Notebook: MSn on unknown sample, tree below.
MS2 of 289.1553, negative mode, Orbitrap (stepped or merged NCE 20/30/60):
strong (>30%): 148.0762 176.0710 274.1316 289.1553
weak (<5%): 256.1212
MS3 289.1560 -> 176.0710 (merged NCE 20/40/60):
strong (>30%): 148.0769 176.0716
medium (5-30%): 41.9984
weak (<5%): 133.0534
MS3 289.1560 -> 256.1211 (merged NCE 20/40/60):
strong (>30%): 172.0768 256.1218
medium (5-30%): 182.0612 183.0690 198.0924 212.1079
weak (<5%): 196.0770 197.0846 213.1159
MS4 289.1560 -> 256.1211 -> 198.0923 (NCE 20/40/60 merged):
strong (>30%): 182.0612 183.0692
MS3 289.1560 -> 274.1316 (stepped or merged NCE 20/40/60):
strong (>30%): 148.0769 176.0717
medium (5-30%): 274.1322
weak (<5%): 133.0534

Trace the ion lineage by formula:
C16H21N2O3- -(C6H11NO)-> C10H10NO2-
C16H21N2O3- -(CH5O)-> C15H16N2O2- -(C2H4NO)-> C13H12NO-
C16H21N2O3- -(CH3)-> C15H18N2O3-
Q: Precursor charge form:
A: [M-H]-
Q: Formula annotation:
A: C16H22N2O3
Q: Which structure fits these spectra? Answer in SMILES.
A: COc1cc(C)c(NC(=O)C2CCCC(=O)N2)c(C)c1C
